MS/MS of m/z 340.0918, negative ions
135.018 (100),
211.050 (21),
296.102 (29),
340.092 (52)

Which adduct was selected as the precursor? [M-H]-. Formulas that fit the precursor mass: C8H14F3N9OS (-1.0 ppm), C15H14F3N3O3 (+1.0 ppm), C20H17ClFNO (+2.4 ppm), C8H19F4N5OS2 (+6.9 ppm); 80 CHNOPSFCl formulas within 10 ppm. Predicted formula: C15H14F3N3O3. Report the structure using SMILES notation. CC(C)(NC(=O)c1cccc(-n2nccc2C(F)(F)F)c1)C(=O)O. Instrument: Bruker timsTOF Pro 2. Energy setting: stepped 20/40/60 eV. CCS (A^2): 181.3.
